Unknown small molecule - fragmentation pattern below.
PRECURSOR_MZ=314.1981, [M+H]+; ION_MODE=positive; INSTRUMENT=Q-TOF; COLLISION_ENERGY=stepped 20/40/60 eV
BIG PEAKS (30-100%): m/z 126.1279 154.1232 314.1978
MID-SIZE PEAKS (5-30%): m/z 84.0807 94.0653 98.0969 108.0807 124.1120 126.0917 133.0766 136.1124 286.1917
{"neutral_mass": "313.1903", "precursor_ion": "C17H24N5O+", "fragments": "154.1232 C9H16NO+; 136.1124 C9H14N+; 133.0766 C8H9N2+; 126.1279 C8H16N+; 108.0807 C7H10N+; 98.0969 C6H12N+; 94.0653 C6H8N+; 84.0807 C5H10N+", "diagnostic_ions": "84.0807 = tetrahydropyridinium (piperidine type)", "formula": "C17H23N5O", "rdbe": "9", "groups": "amide; tertiary amine; benzene ring; piperidine", "smiles": "CCCN1CCC(C(=O)Nc2ccccc2-n2ccnn2)CC1"}
